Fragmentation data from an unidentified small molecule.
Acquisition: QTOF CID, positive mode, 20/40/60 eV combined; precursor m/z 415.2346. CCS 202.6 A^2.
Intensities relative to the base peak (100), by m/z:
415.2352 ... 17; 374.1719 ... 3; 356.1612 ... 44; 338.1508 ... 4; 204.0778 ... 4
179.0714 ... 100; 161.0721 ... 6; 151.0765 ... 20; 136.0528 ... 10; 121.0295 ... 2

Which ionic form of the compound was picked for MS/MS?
[M+H]+
Neutral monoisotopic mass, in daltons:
414.2267
Assign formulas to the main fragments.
356.1612 C19H22N3O4+, 338.1508 C19H20N3O3+, 204.0778 C10H10N3O2+, 179.0714 C10H11O3+, 161.0721 C9H9N2O+, 151.0765 C9H11O2+, 136.0528 C6H6N3O+
Peak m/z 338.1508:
C19H20N3O3+
Q: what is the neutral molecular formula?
C22H30N4O4
Structure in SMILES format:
COc1cc(C)c(C(=O)NCC2CCn3ncc(C(=O)NC(C)C)c3C2)cc1OC
